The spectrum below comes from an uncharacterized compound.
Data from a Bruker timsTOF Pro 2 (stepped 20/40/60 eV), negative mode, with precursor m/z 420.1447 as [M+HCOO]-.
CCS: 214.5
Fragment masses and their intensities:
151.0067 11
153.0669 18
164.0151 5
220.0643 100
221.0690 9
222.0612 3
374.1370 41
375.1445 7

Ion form [M+HCOO]-; neutral M computed as 420.1447 - 44.9982 = 375.1465.
Mass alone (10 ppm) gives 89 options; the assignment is C18H22ClN5O2, error +0.8 ppm, RDBE 10.
The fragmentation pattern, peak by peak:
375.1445 C18H22ClN5O2-, loss of CHO2
374.1370 C18H21ClN5O2-, loss of formic acid from the adduct (CH2O2)
220.0643 C11H11ClN3-, loss of C8H12N2O4
153.0669 C7H9N2O2-, loss of C12H14ClN3O2
151.0067 C7H4ClN2-, loss of C12H19N3O4
Portions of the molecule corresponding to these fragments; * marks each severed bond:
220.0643 *N1CCN(c2ccc(C#N)cc2Cl)CC1
153.0669 *C(=O)NC1C(=O)NCCC1C
151.0067 *N(*)c1ccc(C#N)cc1Cl
Best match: 4-(2-chloro-4-cyanophenyl)-N-(4-methyl-2-oxopiperidin-3-yl)piperazine-1-carboxamide (C18H22ClN5O2), SMILES CC1CCNC(=O)C1NC(=O)N1CCN(c2ccc(C#N)cc2Cl)CC1
